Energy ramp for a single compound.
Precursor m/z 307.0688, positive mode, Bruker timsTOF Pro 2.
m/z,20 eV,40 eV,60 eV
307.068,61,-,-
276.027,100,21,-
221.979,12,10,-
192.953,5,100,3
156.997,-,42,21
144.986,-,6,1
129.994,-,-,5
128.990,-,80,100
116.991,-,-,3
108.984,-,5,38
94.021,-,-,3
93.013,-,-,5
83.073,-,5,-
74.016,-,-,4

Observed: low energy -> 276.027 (C11H12ClFNO2S+) base peak; high energy -> 128.990 (C6H3ClF+) base peak.
Fragmented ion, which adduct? [M+H]+
Which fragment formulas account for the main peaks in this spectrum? 276.027 C11H12ClFNO2S+, 221.979 C7H6ClFNO2S+, 192.953 C6H3ClFO2S+, 128.990 C6H3ClF+, 108.984 C6H2Cl+
Provide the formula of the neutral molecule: C12H16ClFN2O2S
Tentative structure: CNC1CCCN(S(=O)(=O)c2cccc(Cl)c2F)C1
